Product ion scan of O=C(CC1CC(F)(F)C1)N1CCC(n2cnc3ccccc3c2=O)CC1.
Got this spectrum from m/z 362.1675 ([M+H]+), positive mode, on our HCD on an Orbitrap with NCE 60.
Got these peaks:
strong (>30%): 147.0549 84.0804
medium (5-30%): 56.0492 55.0540 67.0539 110.0596 82.0647
weak (<5%): 130.0284 85.0444 42.0337 104.0491 77.0193
